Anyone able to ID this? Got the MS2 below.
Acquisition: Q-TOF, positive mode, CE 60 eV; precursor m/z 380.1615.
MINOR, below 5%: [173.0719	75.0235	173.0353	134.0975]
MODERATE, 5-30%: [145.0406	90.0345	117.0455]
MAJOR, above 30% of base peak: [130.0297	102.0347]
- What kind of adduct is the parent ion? [M+H]+
- Neutral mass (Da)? 379.1532
- What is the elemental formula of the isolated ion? C21H22N3O4+
- Annotated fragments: 173.0719 C10H9N2O+, 145.0406 C8H5N2O+, 130.0297 C8H4NO+, 117.0455 C7H5N2+, 102.0347 C7H4N+
- What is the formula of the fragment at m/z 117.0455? C7H5N2+
- How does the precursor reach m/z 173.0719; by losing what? C11H13NO3
- Determine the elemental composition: C21H21N3O4
- Unsaturation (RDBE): 13
- What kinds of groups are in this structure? ester, amide, benzene ring
- Putative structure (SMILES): CCn1nc(C(=O)OCC(=O)Nc2cc(C)ccc2C)c2ccccc2c1=O
